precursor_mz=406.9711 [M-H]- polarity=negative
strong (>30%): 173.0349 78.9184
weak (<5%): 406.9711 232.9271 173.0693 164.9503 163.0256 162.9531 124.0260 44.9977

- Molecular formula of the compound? C16H13BrN2O4S
- Precursor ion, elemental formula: C16H12BrN2O4S-
- Substructure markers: 78.9184 = bromide
- Connectivity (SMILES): CS(=O)(=O)c1ccc(Br)c(C(=O)Nc2ccc3c(c2)C(=O)NC3)c1
- Instrument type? Orbitrap ID-X
- CE: NCE 30%
